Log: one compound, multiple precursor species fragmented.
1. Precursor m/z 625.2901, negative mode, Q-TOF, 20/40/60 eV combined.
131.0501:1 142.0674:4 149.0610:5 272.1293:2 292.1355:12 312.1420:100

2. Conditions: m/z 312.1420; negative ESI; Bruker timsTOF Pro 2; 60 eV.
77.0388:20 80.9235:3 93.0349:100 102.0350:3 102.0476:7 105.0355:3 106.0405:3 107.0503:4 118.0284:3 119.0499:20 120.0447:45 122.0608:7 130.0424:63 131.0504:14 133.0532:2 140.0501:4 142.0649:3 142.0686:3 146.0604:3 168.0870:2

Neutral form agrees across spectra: 313.1487 from 625.2901 as [2M-H]-; 313.1493 from 312.1420 as [M-H]-.
1. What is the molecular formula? C16H21F2NO3
2. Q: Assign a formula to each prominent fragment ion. from the [M-H]- precursor, 130.0424 C9H6O-; 120.0447 C7H6NO-; 119.0499 C8H7O-; 93.0349 C6H5O-; 77.0388 C6H5-
3. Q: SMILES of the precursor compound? O=C(NC(CO)Cc1ccc(O)cc1)C1CCCC(F)(F)C1
4. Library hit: 3,3-difluoro-N-[(2S)-1-hydroxy-3-(4-hydroxyphenyl)propan-2-yl]cyclohexane-1-carboxamide
